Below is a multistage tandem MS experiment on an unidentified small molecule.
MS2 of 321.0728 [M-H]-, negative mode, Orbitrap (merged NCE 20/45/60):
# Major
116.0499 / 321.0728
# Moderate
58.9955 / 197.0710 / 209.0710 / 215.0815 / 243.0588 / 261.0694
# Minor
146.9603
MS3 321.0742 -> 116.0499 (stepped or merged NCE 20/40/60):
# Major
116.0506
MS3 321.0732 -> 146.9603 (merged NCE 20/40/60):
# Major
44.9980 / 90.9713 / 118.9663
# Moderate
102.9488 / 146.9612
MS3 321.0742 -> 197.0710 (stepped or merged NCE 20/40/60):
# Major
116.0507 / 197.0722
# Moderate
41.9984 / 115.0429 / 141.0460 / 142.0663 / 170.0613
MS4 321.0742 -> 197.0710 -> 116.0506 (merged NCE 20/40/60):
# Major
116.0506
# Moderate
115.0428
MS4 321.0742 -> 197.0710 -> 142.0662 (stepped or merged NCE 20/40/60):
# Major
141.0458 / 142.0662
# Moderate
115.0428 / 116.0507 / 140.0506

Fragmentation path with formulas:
C15H17N2O2S2- -(C7H11NO2S2)-> C8H6N-
C15H17N2O2S2- -(C3H8OS2)-> C12H9N2O- -(C4H3NO)-> C8H6N-
C15H17N2O2S2- -(C3H8OS2)-> C12H9N2O- -(C2HNO)-> C10H8N-
- What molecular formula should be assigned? C15H18N2O2S2
- SMILES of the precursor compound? C(=O)(NCC1(O)CSCCSC1)c1cc2ccccc2[nH]1
